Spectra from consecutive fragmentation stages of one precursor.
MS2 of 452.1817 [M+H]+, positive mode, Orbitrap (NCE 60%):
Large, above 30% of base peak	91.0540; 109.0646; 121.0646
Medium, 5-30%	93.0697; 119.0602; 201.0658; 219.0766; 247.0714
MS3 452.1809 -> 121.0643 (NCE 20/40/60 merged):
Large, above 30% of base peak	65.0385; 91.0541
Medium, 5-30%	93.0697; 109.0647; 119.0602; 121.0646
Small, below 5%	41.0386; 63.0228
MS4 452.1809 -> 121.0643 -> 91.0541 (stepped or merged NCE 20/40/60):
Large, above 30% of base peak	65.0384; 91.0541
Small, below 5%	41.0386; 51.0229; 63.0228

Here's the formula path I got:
C24H26N3O6+ -(C16H17N3O5)-> C8H9O+ -(CH2O)-> C7H7+
Question: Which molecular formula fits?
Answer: C24H25N3O6
Question: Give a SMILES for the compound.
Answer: CCOC(=O)c1nn(-c2ccc(C)cc2)c(=O)cc1OCC(=O)NCc1ccccc1OC
